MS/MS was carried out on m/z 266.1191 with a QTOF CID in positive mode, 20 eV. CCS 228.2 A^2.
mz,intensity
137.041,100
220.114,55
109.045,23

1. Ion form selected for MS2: [M+H]+
2. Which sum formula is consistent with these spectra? C14H16FNO3
3. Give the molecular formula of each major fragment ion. 220.114 C13H15FNO+, 137.041 C8H6FO+, 109.045 C7H6F+
4. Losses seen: CH2O2 (formic acid (or H2O + CO)) to 220.114
5. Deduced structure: c1(F)cc(C(=O)NC2(C(=O)O)CCCC2)ccc1C
6. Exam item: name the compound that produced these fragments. 1-(3-fluoro-4-methylbenzamido)cyclopentane-1-carboxylic acid
